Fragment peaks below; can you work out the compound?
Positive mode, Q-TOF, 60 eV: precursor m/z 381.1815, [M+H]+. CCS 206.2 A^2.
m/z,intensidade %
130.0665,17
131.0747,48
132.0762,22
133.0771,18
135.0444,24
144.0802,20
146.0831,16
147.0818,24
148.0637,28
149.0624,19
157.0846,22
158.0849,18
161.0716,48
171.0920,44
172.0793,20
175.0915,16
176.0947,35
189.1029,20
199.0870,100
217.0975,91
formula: C22H24N2O4
smiles: CC1(C)Cc2cccc(OCC(=O)Nc3ccc4c(c3)CCCC(=O)N4)c2O1
name: 2-[(2,2-dimethyl-2,3-dihydro-1-benzofuran-7-yl)oxy]-N-(2-oxo-2,3,4,5-tetrahydro-1H-1-benzazepin-7-yl)acetamide
